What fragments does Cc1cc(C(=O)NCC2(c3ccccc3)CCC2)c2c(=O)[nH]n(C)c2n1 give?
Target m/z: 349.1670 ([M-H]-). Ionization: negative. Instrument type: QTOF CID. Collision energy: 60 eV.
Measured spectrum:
90.035 | 53 <C6H4N->
91.043 | 130 <C6H5N->
118.030 | 288
133.041 | 26 <C7H5N2O->
147.044 | 999
161.037 | 42 <C8H5N2O2->
161.059 | 172
162.067 | 30 <C8H8N3O->
306.111 | 93 <C17H14N4O2->
